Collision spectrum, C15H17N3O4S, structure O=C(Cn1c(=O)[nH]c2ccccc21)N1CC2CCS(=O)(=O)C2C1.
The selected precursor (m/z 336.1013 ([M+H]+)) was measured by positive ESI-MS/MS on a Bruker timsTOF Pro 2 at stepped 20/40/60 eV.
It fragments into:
data = [(147.056, 100, "C8H7N2O+"), (119.061, 55, "C7H7N2+"), (162.059, 27, "C6H12NO2S+"), (175.051, 27, "C9H7N2O2+"), (336.102, 23, "C15H18N3O4S+"), (92.050, 5, "C6H6N+")]
Collision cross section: 172.2
